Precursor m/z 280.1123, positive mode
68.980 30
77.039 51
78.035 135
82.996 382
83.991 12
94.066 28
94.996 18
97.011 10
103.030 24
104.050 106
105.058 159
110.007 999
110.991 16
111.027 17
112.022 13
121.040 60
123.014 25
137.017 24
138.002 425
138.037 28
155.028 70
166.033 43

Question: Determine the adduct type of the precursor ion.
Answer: [M+H]+
Question: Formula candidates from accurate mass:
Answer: C10H18FN3O3S (-1.0 ppm), C13H14F5N (+1.4 ppm), C13H17N3O2S (+3.1 ppm), C6H17F3N5O2P (-7.8 ppm); 25 CHNOPSFCl formulas within 10 ppm
Question: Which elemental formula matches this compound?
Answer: C13H17N3O2S
Question: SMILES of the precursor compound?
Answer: c1(C(=O)NC2CCC(=O)NC2)ccc(SCC)nc1
Question: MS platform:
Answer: Bruker timsTOF Pro 2
Question: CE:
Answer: 60 eV
Question: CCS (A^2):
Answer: 170.3
